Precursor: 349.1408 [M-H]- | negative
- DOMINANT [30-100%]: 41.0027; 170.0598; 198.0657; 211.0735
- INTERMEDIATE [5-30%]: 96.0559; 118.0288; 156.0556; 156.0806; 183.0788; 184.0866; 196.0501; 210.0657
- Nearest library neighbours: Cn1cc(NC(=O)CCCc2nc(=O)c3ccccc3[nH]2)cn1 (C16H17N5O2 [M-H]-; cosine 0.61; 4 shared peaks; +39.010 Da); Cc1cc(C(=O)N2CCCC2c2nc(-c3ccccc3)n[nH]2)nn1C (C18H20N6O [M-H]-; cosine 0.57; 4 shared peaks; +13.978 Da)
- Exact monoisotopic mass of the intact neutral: 350.1491
- Formulas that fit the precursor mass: C23H20F2O (-0.4 ppm), C13H18F4N6O (+0.7 ppm), C17H22N2O6 (+0.8 ppm), C26H19F (+2.8 ppm), C18H18N6O2 (-3.0 ppm); 38 CHNOPSFCl formulas within 5 ppm
- Which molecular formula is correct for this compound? C18H18N6O2
- Assign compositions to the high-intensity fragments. 184.0866 C11H10N3-, 183.0788 C11H9N3-, 156.0556 C9H6N3-, 96.0559 C4H6N3-, 41.0027 C2HO-
- What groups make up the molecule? amide; benzene ring; pyrazole; pyrimidine
- What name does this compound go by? EiM08-38283
- Output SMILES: Cc1nc2c3ccccc3[nH]n2c(=O)c1CCC(=O)Nc1cnn(C)c1
- Instrument: Orbitrap ID-X
- Energy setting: 60% (normalized)
